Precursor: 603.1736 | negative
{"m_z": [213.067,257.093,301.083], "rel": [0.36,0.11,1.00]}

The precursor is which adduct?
[2M-H]-
Calculate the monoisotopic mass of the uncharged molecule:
302.0903
Anyone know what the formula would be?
C15H14N2O5
Annotate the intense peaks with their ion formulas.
301.083 C15H13N2O5-; 257.093 C14H13N2O3-; 213.067 C12H9N2O2-
Inferred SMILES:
Oc1cc(C(=O)N2CCOC(C(=O)O)C2)c2ccccc2n1
Which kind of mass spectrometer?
Bruker timsTOF Pro 2
CE:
40 eV
Collision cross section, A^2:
227.3
